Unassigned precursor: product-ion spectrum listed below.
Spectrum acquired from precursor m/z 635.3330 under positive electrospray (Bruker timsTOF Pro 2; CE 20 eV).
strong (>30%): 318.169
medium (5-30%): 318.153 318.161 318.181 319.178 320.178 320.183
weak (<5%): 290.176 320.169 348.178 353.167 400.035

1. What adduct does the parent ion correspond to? [2M+H]+
2. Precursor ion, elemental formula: C36H47N2O8+
3. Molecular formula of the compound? C18H23NO4
4. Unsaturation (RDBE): 8
5. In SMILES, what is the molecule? CC=CCC1CCCN(C(=O)c2ccc(OCC(=O)O)cc2)C1
